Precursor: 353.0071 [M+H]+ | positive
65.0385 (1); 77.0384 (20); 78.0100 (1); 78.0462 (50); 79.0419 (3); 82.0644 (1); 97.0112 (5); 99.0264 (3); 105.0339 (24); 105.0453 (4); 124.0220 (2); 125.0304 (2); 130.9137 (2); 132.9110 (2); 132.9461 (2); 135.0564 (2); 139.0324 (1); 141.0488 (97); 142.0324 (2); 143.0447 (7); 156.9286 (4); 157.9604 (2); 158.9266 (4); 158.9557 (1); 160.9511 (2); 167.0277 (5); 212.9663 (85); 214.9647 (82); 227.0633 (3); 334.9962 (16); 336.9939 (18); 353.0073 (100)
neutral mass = 351.9993
formula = C13H13BrN4OS
neutral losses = H2O (water) to 334.9962
smiles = O=C(Nc1nc2c(s1)CCC2)c1[nH]nc(C2CC2)c1Br
instrument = Bruker timsTOF Pro 2
collision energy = 20/40/60 eV combined
ccs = 173.9
